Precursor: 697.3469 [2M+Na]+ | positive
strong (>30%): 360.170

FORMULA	C20H23N3O2
INSTRUMENT	Bruker timsTOF Pro 2
COLLISION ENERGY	20 eV
CCS	268.9
